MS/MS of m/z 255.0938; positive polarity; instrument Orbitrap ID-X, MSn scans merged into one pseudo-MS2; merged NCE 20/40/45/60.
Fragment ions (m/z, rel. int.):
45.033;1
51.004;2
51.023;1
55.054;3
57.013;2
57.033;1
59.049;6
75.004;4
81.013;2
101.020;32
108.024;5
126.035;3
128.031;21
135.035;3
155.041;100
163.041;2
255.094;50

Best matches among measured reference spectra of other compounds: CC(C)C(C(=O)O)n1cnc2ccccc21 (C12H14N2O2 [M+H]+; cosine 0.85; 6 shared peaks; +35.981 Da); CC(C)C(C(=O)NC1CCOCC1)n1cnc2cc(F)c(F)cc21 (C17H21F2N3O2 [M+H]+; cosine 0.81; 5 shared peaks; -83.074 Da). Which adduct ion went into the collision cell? [M+H]+. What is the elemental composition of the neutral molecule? C12H12F2N2O2. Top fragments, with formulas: 155.041 C7H5F2N2+; 135.035 C7H4FN2+; 59.049 C3H7O+. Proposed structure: CC(C)C(C(=O)O)n1cnc2cc(F)c(F)cc21.
